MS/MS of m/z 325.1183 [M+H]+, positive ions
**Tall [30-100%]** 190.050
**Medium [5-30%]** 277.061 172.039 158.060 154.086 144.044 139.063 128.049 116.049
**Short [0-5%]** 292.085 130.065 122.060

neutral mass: 324.1110
candidate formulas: C18H16N2O4 (+0.1 ppm), C11H22ClN4O3P (-2.4 ppm), C19H17FN2S (+4.2 ppm); 32 CHNOPSFCl formulas within 5 ppm
formula: C18H16N2O4
smiles: COc1ccc(NC(=O)c2c[nH]c3ccccc3c2=O)c(OC)c1
name: N-(2,4-dimethoxyphenyl)-4-hydroxyquinoline-3-carboxamide
instrument: Orbitrap ID-X
collision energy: NCE 60
